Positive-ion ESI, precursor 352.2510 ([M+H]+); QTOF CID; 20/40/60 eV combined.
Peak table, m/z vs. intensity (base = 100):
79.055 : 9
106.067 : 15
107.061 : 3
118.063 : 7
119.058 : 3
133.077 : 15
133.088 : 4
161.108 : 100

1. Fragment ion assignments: 161.108 C10H13N2+, 133.088 C9H11N+, 133.077 C8H9N2+, 106.067 C7H8N+, 79.055 C6H7+
2. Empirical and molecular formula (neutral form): C21H29N5
3. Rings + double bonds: 10
4. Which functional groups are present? secondary amine, tertiary amine, aniline nitrogen, pyridine, pyrrolidine
5. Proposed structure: CN1CCC(CNCc2ccc(N3CCCC3)nc2)C1c1cccnc1
